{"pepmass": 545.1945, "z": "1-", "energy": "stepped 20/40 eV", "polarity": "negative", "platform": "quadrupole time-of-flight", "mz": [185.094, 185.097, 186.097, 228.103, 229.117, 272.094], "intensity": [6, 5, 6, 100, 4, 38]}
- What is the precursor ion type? [2M-H]-
- What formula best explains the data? C15H15NO4
- Enter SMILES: c1cc(C(C)(C)C(=O)O)ccc1NC(=O)c1ccoc1
- Compound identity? 2-[4-(furan-3-amido)phenyl]-2-methylpropanoic acid
